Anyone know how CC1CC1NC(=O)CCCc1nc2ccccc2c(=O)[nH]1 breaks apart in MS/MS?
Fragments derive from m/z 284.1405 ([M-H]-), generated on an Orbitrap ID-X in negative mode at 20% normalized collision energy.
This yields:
m/e: 159.0558 171.0558 213.0663 284.1397
int: 17 5 8 100
